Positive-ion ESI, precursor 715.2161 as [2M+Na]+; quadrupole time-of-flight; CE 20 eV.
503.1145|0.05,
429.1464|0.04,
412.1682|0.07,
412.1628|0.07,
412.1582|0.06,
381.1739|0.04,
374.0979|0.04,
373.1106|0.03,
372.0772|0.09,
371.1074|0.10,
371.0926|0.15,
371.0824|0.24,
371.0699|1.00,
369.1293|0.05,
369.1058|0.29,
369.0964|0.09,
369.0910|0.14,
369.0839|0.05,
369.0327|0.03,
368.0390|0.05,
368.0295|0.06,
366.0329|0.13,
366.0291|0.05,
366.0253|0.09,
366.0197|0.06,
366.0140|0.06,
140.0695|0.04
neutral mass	346.1118
formula	C15H23ClN2O3S
smiles	CCN(CCCNC(=O)c1cc(C)c(C)cc1Cl)S(C)(=O)=O
name	2-chloro-N-[3-(N-ethylmethanesulfonamido)propyl]-4,5-dimethylbenzamide
